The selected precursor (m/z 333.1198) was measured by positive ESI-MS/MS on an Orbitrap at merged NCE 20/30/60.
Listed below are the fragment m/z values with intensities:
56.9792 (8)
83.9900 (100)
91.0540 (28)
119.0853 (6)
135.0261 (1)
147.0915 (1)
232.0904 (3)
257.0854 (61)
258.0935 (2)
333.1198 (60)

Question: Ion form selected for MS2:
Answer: [M+H]+
Question: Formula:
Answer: C16H20N4S2
Question: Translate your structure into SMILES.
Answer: C(C)CSCc1nnc2sc(C(CC)c3ccccc3)nn12
